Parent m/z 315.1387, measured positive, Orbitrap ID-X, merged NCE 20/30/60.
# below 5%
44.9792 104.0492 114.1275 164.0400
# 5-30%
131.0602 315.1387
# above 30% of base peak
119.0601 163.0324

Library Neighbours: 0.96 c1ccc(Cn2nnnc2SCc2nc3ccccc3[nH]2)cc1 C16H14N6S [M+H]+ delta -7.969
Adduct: [M+H]+
Neutral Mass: 314.1314
Formula: C15H18N6S
Smiles: c1ccc2[nH]c(CSc3nnnn3C3CCCCC3)nc2c1
